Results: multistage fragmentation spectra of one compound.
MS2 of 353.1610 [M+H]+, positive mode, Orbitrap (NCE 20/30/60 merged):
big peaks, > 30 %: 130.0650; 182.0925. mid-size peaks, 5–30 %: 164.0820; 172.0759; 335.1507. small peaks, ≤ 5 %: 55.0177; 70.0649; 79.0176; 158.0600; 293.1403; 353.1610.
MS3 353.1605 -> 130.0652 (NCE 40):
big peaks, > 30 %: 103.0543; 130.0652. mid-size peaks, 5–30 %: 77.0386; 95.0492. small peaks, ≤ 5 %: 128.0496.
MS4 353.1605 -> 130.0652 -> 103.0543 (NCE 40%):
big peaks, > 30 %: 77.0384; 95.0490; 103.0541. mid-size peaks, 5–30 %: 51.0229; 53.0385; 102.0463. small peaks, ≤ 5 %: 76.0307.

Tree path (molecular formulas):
C19H21N4O3+ -(C10H13N3O3)-> C9H8N+ -(CHN)-> C8H7+
What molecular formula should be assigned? C19H20N4O3
Translate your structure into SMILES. c1c(C(=O)O)nn2c1CN(C(=O)CCc1c[nH]c3ccccc13)C(C)C2
